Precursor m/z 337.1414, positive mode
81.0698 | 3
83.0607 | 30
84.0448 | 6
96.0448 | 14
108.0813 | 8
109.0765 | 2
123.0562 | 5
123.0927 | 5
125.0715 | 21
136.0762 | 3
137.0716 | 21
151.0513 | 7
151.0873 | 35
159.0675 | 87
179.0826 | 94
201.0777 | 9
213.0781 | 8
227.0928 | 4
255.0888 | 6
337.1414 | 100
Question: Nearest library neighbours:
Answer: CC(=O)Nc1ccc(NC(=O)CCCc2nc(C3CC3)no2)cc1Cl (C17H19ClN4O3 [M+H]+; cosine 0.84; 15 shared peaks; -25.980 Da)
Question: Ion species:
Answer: [M+H]+
Question: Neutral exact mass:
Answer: 336.1335
Question: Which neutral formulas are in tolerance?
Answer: C17H16N6O2 (+1.9 ppm), C16H29ClOS2 (-2.1 ppm), C16H20F4O3 (-2.2 ppm), C10H21FN8S2 (+7.9 ppm), C14H20N6O2S (-8.1 ppm); 68 CHNOPSFCl formulas within 10 ppm
Question: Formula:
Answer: C17H16N6O2
Question: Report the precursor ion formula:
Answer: C17H17N6O2+
Question: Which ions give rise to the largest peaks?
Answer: 159.0675 C8H7N4+; 151.0873 C8H11N2O+; 83.0607 C4H7N2+
Question: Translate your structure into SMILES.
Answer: n1oc(CCCc2nc(-c3n[nH]c4ccccc34)no2)nc1C1CC1
Question: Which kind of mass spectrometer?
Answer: Bruker timsTOF Pro 2
Question: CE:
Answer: 20 eV
Question: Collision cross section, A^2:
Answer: 175.2
